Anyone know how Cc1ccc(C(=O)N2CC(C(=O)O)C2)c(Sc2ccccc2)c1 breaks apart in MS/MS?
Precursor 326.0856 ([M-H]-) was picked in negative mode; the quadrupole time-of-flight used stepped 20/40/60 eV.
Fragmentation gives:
mass	92.051	109.012	122.019	123.027	132.082	179.053	189.038	197.043	199.059	210.092	253.058	282.097	326.087
RA	18	26	3	24	59	20	21	21	10	3	14	100	60
annotation	-	C6H5S-	C7H6S-	C7H7S-	C9H10N-	-	C11H9OS-	C13H9S-	C13H11S-	-	C15H11NOS-	C17H16NOS-	C18H16NO3S-
CCS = 179.6
